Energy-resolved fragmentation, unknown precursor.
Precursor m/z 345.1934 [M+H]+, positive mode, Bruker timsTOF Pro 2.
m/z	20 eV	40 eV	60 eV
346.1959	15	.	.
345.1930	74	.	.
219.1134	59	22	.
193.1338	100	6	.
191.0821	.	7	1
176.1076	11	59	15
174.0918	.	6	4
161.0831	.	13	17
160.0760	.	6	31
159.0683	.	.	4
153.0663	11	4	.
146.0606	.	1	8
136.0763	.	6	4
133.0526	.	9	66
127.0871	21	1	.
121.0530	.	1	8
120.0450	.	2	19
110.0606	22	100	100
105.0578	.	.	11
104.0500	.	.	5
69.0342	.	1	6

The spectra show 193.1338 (C11H17N2O+) as the strongest signal at low energy, with 110.0606 (C6H8NO+) taking its place at high energy.
Q: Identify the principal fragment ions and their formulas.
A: 219.1134 C12H15N2O2+, 193.1338 C11H17N2O+, 176.1076 C11H14NO+, 161.0831 C8H9N4+, 160.0760 C10H10NO+, 153.0663 C7H9N2O2+, 127.0871 C6H11N2O+, 120.0450 C7H6NO+
Q: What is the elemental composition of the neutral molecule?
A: C18H24N4O3
Q: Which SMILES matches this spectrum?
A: COc1ccccc1N1CCC(NC(=O)NCc2nc(C)c(C)o2)C1
